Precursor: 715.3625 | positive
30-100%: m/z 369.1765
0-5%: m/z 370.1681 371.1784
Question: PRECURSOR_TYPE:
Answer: [2M+Na]+
Question: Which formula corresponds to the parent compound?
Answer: C17H25F3N2O2
Question: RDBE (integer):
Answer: 5
Question: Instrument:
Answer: Bruker timsTOF Pro 2
Question: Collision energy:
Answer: 60 eV
Question: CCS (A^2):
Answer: 254.6
